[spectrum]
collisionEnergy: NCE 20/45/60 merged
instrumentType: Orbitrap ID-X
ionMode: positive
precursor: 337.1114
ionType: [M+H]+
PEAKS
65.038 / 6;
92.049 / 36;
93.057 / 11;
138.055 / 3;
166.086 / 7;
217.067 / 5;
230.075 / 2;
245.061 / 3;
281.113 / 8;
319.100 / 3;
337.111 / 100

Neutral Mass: 336.1045
Precursor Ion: C18H17N4OS+
Fragments: 217.067 C11H11N3S+
Formula: C18H16N4OS
Rdbe: 13
Groups: pyridine; thiophene; pyrimidine
Smiles: s1c2nc(C)cc(C)c2c2nc(C)n(Cc3cccnc3)c(=O)c12
Name: 2,7,9-trimethyl-3-(3-pyridinylmethyl)pyrido[3',2':4,5]thieno[3,2-d]pyrimidin-4(3H)-one
